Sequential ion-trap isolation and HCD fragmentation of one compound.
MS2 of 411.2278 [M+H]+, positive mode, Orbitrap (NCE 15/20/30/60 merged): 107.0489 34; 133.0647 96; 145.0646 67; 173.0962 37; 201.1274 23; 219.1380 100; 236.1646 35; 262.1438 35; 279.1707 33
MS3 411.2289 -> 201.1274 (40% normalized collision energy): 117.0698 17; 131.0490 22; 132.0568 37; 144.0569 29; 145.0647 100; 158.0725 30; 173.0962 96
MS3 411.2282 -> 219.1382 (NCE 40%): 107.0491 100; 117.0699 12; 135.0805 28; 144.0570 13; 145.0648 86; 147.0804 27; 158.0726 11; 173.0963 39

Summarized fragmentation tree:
C24H31N2O4+ -(C10H14N2O3)-> C14H17O+
C24H31N2O4+ -(C10H12N2O2)-> C14H19O2+
Question: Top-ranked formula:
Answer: C24H30N2O4
Question: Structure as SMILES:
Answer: c1(C2(CNC(=O)NC3CCc4c(O)cccc43)CCOCC2)ccc(OCC)cc1
